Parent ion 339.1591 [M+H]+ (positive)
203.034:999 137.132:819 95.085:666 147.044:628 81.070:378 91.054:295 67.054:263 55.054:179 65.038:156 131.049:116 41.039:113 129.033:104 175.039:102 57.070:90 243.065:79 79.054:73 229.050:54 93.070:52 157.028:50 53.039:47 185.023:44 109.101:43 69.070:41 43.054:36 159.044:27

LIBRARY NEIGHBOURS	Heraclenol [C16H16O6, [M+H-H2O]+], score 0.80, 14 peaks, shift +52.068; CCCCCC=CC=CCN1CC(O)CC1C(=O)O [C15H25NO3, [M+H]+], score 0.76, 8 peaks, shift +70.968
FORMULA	C21H22O4
FRAGMENTS	203.034 C11H7O4+, 137.132 C10H17+, 81.070 C6H9+, 67.054 C5H7+, 55.054 C4H7+
DIAGNOSTIC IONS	57.070 = butyl cation
CLASS	Lipids and lipid-like molecules > Prenol lipids
SMILES	CC(C)=CCCC(C)=CCOc1c2occc2cc2ccc(=O)oc12
NAME	8-geranyloxypsoralen
INSTRUMENT	Orbitrap ID-X, MSn scans merged into one pseudo-MS2
COLLISION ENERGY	stepped or merged NCE 15/20/40/60
